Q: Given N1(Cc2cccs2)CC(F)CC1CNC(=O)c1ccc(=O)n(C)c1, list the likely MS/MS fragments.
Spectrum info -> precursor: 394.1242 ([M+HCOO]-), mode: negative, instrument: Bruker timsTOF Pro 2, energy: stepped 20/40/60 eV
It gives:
328.113: 100 (C17H18N3O2S-) / 348.119: 81 (C17H19FN3O2S-) / 151.051: 14 (C7H7N2O2-) / 164.055: 4 / 108.046: 4 (C6H6NO-)
Collision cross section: 193.7
